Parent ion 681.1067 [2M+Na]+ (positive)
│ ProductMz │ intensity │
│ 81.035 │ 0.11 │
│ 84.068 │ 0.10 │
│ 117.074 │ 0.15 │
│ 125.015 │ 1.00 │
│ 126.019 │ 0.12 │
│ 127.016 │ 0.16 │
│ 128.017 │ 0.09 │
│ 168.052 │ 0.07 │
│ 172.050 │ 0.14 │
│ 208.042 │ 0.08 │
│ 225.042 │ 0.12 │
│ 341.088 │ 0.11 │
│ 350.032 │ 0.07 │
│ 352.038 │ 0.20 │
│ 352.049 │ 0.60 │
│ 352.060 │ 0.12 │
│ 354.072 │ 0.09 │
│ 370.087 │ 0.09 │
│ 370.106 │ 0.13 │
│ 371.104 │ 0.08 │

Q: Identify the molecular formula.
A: C14H11N5O3S
Q: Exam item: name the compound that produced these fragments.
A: 3-[({4-[(furan-2-yl)methyl]-4H-1,2,4-triazol-3-yl}sulfanyl)methyl]-5-(furan-3-yl)-1,2,4-oxadiazole
Q: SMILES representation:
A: o1ccc(-c2nc(CSc3nncn3Cc3ccco3)no2)c1
Q: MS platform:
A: Bruker timsTOF Pro 2
Q: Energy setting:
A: 60 eV
Q: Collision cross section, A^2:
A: 245.0
